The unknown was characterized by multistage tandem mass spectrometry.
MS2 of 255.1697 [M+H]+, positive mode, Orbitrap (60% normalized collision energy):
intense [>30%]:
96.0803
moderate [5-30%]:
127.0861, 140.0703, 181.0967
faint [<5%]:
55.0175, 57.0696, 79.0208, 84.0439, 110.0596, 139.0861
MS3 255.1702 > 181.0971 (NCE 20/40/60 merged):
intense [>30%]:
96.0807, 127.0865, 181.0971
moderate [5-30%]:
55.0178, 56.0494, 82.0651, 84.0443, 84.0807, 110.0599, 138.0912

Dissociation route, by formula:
C13H23N2O3+ -(C4H10O)-> C9H13N2O2+
Q: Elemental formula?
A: C13H22N2O3
Q: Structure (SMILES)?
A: CC(C)(C)OC(=O)N1CCCC2(CCC(=O)N2)C1
